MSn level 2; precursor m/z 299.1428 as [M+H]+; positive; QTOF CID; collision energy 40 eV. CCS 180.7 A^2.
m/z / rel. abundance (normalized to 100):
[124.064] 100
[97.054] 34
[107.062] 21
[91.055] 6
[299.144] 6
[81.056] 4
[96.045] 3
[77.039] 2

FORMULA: C14H22N2O3S
SMILES: Cc1cc(NS(=O)(=O)CCC2CCCCC2)c[nH]c1=O
NAME: 2-cyclohexyl-N-(5-methyl-6-oxo-1,6-dihydropyridin-3-yl)ethane-1-sulfonamide
